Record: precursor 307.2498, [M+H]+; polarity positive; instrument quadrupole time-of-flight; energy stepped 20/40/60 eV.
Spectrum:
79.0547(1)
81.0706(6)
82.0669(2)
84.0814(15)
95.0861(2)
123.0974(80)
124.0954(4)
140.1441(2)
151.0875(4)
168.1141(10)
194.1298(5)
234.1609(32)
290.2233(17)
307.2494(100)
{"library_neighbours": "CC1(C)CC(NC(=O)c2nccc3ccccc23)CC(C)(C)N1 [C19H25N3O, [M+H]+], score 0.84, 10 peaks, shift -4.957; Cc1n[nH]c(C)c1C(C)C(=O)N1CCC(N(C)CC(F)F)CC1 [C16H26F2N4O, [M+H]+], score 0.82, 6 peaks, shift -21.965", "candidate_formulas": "C17H30N4O (+1.8 ppm), C14H31FN4O2 (-1.9 ppm), C15H35N2O2P (-3.6 ppm), C10H27FN10 (+6.9 ppm), C14H34N4OS (-9.2 ppm); 7 CHNOPSFCl formulas within 10 ppm", "formula": "C17H30N4O", "diagnostic_ions": "84.0814 = tetrahydropyridinium (piperidine type)", "groups": "amide; secondary amine; piperidine; pyrazole", "smiles": "Cc1n[nH]c(C)c1C(C)C(=O)NC1CC(C)(C)NC(C)(C)C1", "name": "2-(3,5-dimethyl-1H-pyrazol-4-yl)-N-(2,2,6,6-tetramethylpiperidin-4-yl)propanamide"}
